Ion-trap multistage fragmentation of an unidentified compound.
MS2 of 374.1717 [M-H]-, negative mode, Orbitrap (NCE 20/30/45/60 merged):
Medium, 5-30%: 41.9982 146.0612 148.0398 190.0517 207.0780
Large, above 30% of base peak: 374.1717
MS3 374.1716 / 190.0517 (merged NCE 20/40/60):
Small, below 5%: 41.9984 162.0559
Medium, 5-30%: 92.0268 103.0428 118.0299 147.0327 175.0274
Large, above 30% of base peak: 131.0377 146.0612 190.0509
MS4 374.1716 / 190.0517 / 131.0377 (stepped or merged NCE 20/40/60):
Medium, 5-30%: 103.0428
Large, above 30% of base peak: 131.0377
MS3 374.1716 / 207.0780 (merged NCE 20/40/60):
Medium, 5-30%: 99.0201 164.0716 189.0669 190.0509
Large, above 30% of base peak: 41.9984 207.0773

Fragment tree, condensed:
C19H24N3O5-, minus C9H16N2O2 gives C10H8NO3-, minus C2H3O2 gives C8H5NO-
C19H24N3O5-, minus C9H13NO2 gives C10H11N2O3-
Which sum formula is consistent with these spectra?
C19H25N3O5
Candidate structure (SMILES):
COc1cccc(C(=O)NCC(=O)NC2CCC(=O)NC2C2CCCO2)c1
State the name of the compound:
2-[(3-methoxyphenyl)formamido]-N-[6-oxo-2-(oxolan-2-yl)piperidin-3-yl]acetamide
